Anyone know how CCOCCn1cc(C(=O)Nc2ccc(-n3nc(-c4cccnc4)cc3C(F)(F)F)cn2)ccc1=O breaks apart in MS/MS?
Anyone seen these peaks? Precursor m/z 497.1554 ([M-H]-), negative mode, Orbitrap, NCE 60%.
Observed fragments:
m/z 41.998 intensiteit 6 [CNO-]; m/z 92.050 intensiteit 7 [C6H6N-]; m/z 94.029 intensiteit 27 [C5H4NO-]; m/z 120.045 intensiteit 8 [C7H6NO-]; m/z 212.043 intensiteit 100 [C9H5F3N3-]; m/z 304.079 intensiteit 5; m/z 330.060 intensiteit 9; m/z 382.091 intensiteit 6
